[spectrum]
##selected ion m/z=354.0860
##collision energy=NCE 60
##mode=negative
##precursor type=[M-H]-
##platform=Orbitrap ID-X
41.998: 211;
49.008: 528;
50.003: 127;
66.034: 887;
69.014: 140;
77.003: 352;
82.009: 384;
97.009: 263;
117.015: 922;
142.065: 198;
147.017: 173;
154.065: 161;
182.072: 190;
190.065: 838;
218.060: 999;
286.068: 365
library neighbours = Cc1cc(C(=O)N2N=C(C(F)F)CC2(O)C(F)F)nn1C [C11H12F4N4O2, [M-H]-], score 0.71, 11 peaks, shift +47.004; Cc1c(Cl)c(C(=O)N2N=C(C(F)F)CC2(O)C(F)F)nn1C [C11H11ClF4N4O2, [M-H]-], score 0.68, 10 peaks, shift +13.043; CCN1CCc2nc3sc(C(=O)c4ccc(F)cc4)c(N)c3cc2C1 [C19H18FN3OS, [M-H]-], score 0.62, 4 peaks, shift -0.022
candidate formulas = C9H21F3N3O4PS (-2.7 ppm), C16H13F4N3O2 (-3.1 ppm), C7H15F5N7O2P (-3.4 ppm); 50 CHNOPSFCl formulas within 5 ppm
formula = C16H13F4N3O2
diagnostic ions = 41.998 = cyanate
smiles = O=C(c1ccccc1-n1cccc1)N1N=C(C(F)F)CC1(O)C(F)F
name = 3,5-bis(difluoromethyl)-1-[2-(1H-pyrrol-1-yl)benzoyl]-4,5-dihydro-1H-pyrazol-5-ol
